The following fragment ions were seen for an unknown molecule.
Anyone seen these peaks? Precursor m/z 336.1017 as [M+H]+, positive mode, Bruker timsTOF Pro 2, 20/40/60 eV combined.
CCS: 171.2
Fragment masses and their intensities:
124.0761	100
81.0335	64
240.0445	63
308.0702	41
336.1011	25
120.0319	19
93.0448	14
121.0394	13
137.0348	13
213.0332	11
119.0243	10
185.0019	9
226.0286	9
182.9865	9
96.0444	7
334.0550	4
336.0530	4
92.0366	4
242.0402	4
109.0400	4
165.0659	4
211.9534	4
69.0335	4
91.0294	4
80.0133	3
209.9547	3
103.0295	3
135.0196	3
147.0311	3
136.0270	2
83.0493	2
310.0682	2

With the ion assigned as [M+H]+, the free molecule has mass 336.1017 - 1.0073 = 335.0944.
Neutral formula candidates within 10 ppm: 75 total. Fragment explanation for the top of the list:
C14H15FN5O2P -0.9 ppm, 97%
C15H17N3O4S +1.3 ppm, 97%
C12H18FN3O5S -2.1 ppm, 97%
C10H18ClN7O2S +3.9 ppm, 97%
C9H18N7O3PS +4.4 ppm, 97%
Result: C15H17N3O4S (+1.3 ppm, RDBE 9). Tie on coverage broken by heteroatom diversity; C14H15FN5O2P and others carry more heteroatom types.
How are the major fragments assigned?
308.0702 C13H14N3O4S+, loss of ethylene (C2H4)
240.0445 C9H10N3O3S+, loss of C6H8O
213.0332 C8H9N2O3S+, loss of C7H9NO
124.0761 C7H10NO+, loss of C8H8N2O3S
121.0394 C6H5N2O+, loss of C9H13NO3S
120.0319 C6H4N2O+, loss of C9H14NO3S
119.0243 C6H3N2O+, loss of C9H15NO3S
93.0448 C5H5N2+, loss of C10H13NO4S
81.0335 C5H5O+, loss of C10H13N3O3S
Explained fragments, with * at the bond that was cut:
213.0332 *S(=O)(=O)c1cnc2onc(CC)c2c1
124.0761 *N(CC)Cc1ccoc1
121.0394 *c1cnc2onc(*)c2c1
120.0319 *c1cnc2onc(*)c2c1
Top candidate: N,3-diethyl-N-[(furan-3-yl)methyl]-[1,2]oxazolo[5,4-b]pyridine-5-sulfonamide, C15H17N3O4S, SMILES CCc1noc2ncc(S(=O)(=O)N(CC)Cc3ccoc3)cc12
